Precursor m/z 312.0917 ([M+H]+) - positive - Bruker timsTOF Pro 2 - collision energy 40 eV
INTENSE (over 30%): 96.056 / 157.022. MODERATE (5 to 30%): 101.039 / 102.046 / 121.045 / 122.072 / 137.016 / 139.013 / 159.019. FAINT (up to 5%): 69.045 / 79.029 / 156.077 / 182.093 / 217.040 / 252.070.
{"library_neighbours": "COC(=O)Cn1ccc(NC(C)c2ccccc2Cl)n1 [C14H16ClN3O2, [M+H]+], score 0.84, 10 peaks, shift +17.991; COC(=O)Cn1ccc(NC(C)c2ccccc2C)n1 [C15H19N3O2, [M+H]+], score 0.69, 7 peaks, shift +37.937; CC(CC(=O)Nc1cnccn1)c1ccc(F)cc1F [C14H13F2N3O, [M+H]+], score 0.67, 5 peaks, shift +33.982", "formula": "C14H15ClFN3O2", "groups": "ester; methoxy; benzene ring; pyrazole; aryl fluoride; aryl chloride", "smiles": "COC(=O)Cn1ccc(NC(C)c2cccc(Cl)c2F)n1"}
